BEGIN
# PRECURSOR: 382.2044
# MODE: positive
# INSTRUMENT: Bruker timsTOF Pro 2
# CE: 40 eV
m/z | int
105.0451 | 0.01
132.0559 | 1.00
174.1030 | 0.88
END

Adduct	[M+H]+
Neutral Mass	381.1965
Candidate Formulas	C21H24FN5O (+1.7 ppm), C20H28FNO5 (+5.2 ppm), C15H28F5NO4 (+8.6 ppm), C17H35NO4S2 (-9.5 ppm); 51 CHNOPSFCl formulas within 10 ppm
Formula	C21H24FN5O
Name	3-(4-fluoro-2-methylphenyl)-4-{[1-(propan-2-yl)-1H-pyrazolo[3,4-b]pyridin-5-yl]methyl}piperazin-2-one
Smiles	c12ncc(CN3CCNC(=O)C3c3ccc(F)cc3C)cc1cnn2C(C)C
